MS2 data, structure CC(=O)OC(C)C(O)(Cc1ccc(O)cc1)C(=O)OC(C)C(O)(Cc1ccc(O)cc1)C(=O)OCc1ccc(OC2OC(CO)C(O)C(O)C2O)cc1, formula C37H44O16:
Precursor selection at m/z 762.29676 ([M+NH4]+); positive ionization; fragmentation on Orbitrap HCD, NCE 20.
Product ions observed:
No.,m/z,Abundance,annotation
1,107.04868,1.000,C7H7O+
2,213.09099,0.031,
3,459.16528,0.148,C24H27O9+
4,565.20673,0.041,C31H33O10+
